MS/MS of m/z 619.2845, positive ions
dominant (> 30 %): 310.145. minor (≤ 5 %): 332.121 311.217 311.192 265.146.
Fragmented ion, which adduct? [2M+H]+
Formula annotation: C16H20FNO4
Annotated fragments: 310.145 C16H21FNO4+
Instrument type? Bruker timsTOF Pro 2
CE: 20 eV
Collision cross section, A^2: 231.9
